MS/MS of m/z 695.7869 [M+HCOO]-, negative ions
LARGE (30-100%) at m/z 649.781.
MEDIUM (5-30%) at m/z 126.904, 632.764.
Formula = C15H12I3NO4
Class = Amino acids, peptides, and analogues
Np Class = Amino acids and Peptides / Small peptides / Aminoacids
Groups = carboxylic acid, phenol, primary amine, benzene ring
Name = liothyronine
Smiles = NC(Cc1cc(I)c(Oc2ccc(O)c(I)c2)c(I)c1)C(=O)O
Main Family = Hominidae
Instrument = Orbitrap ID-X
Collision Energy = NCE 15%
